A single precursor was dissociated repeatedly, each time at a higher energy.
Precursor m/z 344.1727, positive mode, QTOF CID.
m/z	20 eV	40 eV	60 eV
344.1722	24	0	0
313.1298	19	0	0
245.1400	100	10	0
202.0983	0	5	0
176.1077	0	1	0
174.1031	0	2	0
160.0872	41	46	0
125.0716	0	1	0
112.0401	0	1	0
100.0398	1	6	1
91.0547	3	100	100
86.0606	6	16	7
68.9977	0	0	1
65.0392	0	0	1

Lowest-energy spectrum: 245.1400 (C13H17N4O+) on top. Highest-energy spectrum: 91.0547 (C7H7+) on top.
Q: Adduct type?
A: [M+H]+
Q: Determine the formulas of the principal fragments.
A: 313.1298 C16H17N4O3+; 245.1400 C13H17N4O+; 160.0872 C9H10N3+; 91.0547 C7H7+; 86.0606 C4H8NO+
Q: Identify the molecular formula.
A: C17H21N5O3
Q: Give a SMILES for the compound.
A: CNC(=O)CC(=O)N1CCOCC1c1ncnn1Cc1ccccc1
